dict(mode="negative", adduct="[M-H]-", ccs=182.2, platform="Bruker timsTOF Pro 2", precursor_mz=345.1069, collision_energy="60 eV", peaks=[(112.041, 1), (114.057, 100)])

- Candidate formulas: C15H17F3N2O4 (+0.4 ppm), C13H19F5N2OS (+1.0 ppm), C17H18N2O6 (-6.7 ppm), C8H20F2N8OS2 (-8.0 ppm); 89 CHNOPSFCl formulas within 10 ppm
- What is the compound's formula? C15H17F3N2O4
- Peak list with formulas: 114.057 C5H8NO2-
- Deduced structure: O=C(O)C1CCN(C(=O)NCc2ccccc2OCC(F)(F)F)C1
